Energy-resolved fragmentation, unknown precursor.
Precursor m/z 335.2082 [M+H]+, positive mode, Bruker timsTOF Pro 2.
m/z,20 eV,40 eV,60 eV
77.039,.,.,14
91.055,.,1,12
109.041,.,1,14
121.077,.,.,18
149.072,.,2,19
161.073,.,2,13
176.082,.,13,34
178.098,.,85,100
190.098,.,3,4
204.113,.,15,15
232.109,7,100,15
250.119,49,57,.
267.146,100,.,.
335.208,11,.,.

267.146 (C12H19N4O3+) dominates at low energy and 178.098 (C9H12N3O+) at high energy.
1. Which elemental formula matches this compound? C17H26N4O3
2. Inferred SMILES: C1CCCC1OC(C)C(=O)N1CCCC(c2cc(C(N)=O)[nH]n2)C1
